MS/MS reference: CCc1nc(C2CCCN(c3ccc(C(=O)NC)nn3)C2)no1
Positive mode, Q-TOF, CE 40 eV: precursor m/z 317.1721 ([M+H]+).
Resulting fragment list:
286.131 306 C14H16N5O2+
258.124 999
244.120 255 C12H14N5O+
219.124 113 C11H15N4O+
213.079 56 C11H9N4O+
202.102 194
191.093 132 C9H11N4O+
187.094 54
180.114 64 C9H14N3O+
174.103 178 C10H12N3+
165.078 48 C7H9N4O+
157.076 50
147.092 778 C9H11N2+
133.076 49 C8H9N2+
109.077 94 C6H9N2+
95.061 47 C5H7N2+
82.066 51 C5H8N+
